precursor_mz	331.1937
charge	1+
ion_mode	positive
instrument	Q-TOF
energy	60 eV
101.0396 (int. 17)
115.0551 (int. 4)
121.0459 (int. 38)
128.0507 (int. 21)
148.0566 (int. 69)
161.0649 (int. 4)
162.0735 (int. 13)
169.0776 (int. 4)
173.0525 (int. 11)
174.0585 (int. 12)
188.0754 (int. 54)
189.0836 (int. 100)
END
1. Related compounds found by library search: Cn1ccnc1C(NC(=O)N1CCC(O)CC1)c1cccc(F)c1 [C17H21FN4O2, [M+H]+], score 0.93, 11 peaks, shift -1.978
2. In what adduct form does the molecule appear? [M+H]+
3. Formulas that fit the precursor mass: C16H28FN2O2P (-2.5 ppm), C18H23FN4O (+2.5 ppm), C14H28F2O6 (+3.1 ppm), C9H27ClN8O3 (-9.2 ppm); 29 CHNOPSFCl formulas within 10 ppm
4. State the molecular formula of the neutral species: C18H23FN4O
5. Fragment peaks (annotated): 189.0836 C11H10FN2+; 188.0754 C11H9FN2+; 174.0585 C10H7FN2+; 173.0525 C10H6FN2+; 169.0776 C8H10FN2O+
6. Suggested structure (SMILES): Cn1ccnc1C(NC(=O)NC1CCCCC1)c1cccc(F)c1
